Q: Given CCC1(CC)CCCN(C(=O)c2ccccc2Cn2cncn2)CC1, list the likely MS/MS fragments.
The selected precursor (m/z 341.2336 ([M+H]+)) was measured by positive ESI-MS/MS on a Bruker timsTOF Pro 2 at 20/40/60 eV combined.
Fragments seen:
{"mz": [91.055, 119.050, 134.061, 146.061, 159.056, 186.067, 272.202, 341.234],
 "relInt": [5, 9, 6, 12, 3, 19, 100, 16],
 "ann": ["C7H7+", "C8H7O+", "C8H8NO+", "C9H8NO+", "", "C10H8N3O+", "C18H26NO+", "C20H29N4O+"]}
